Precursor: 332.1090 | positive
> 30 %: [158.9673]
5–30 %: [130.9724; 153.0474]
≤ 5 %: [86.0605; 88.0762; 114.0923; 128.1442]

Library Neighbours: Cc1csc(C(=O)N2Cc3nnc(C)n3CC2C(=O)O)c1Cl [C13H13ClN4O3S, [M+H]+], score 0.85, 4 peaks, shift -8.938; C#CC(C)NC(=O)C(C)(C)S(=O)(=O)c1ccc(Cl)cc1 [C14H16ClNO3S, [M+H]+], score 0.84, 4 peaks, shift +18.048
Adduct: [M+H]+
Formula: C15H22ClNO3S
Precursor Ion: C15H23ClNO3S+
Fragments: 158.9673 C6H4ClOS+, 130.9724 C5H4ClS+, 128.1442 C8H18N+, 114.0923 C6H12NO+, 88.0762 C4H10NO+, 86.0605 C4H8NO+
Rdbe: 5
Groups: amide; sulfone; benzene ring; aryl chloride
Smiles: CC(C)C(C)NC(=O)C(C)(C)S(=O)(=O)c1ccc(Cl)cc1
Instrument: Bruker timsTOF Pro 2
Collision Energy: 40 eV
Ccs: 172.9
